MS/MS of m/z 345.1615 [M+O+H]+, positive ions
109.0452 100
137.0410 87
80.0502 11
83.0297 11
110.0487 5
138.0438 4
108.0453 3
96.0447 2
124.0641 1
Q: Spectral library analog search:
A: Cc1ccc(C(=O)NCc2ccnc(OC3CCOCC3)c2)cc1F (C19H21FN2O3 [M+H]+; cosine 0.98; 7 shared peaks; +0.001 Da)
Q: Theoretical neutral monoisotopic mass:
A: 328.1587
Q: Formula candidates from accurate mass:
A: C19H21FN2O2 (+1.8 ppm), C17H20F4N2 (+9.3 ppm), C9H25N6O5P (-9.4 ppm); 43 CHNOPSFCl formulas within 10 ppm
Q: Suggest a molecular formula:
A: C19H21FN2O2
Q: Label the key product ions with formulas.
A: 109.0452 C7H6F+
Q: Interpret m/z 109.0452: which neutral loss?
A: C12H16N2O3
Q: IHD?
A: 10
Q: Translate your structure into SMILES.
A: N1(C(=O)c2cc(C)cc(O)n2)CCCC1(C)Cc1cccc(F)c1
Q: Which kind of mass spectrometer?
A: Bruker timsTOF Pro 2
Q: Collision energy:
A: 60 eV
Q: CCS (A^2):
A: 186.6
